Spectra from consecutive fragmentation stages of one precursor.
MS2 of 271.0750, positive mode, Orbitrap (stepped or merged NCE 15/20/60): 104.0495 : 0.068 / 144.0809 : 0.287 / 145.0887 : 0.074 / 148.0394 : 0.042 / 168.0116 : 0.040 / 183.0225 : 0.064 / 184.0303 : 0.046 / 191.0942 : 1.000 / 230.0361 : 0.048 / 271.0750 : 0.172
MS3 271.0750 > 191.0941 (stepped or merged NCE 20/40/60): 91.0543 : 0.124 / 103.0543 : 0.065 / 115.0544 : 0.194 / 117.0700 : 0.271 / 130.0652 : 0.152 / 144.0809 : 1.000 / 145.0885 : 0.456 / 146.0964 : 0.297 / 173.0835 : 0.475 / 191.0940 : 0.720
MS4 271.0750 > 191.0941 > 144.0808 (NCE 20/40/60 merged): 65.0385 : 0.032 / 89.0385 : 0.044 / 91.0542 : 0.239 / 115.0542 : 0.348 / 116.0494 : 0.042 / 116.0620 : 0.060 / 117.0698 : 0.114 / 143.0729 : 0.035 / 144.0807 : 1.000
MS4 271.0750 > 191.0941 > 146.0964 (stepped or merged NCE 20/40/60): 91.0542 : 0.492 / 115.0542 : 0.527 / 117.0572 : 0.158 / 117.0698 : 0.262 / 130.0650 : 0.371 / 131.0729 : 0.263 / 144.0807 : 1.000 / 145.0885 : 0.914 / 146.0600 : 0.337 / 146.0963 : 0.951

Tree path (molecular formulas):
C11H15N2O4S+ -(H2NO2S)-> C11H13NO2+ -(CH3O2)-> C10H10N+
C11H15N2O4S+ -(H2NO2S)-> C11H13NO2+ -(CHO2)-> C10H12N+
ADDUCT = [M+H]+
FORMULA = C11H14N2O4S
SMILES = C=CCN(C)c1ccc(S(N)(=O)=O)cc1C(=O)O
